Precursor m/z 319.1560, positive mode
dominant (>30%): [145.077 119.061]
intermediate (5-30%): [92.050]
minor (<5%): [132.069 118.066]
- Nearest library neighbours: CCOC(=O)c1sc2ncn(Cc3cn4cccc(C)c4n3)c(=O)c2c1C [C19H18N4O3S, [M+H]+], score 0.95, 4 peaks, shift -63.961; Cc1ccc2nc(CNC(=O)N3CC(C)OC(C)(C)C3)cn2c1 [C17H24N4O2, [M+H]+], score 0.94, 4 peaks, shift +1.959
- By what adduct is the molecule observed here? [M+H]+
- Possible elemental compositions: C13H23ClF4N2 (+0.4 ppm), C19H18N4O (+2.1 ppm), C10H21F3N4O4 (-8.7 ppm), C8H24ClFN8S (-9.4 ppm); 39 CHNOPSFCl formulas within 10 ppm
- Formula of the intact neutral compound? C19H18N4O
- Formula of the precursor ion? C19H19N4O+
- Fragment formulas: 145.077 C9H9N2+; 132.069 C8H8N2+; 119.061 C7H7N2+
- Compound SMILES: Cc1cc2cc(NC(=O)Cc3cn4cccc(C)c4n3)ccc2[nH]1
- Instrument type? Bruker timsTOF Pro 2
- Which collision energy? 60 eV
- CCS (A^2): 182.9
